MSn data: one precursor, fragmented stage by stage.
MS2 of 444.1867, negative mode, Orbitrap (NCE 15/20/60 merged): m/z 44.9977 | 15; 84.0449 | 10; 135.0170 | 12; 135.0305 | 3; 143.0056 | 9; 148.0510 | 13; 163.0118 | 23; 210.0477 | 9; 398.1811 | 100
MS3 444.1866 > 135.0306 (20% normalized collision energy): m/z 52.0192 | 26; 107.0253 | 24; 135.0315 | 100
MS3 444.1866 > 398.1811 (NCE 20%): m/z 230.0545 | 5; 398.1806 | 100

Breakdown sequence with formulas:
C19H25F3N5O4- -(CH2O2)-> C18H23F3N5O2-
State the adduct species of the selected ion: [M+HCOO]-. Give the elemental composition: C18H24F3N5O2. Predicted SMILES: O=C(Nc1cn(CC(F)(F)F)nc1C1CC1)N1CCC(N2CCCC2=O)CC1.
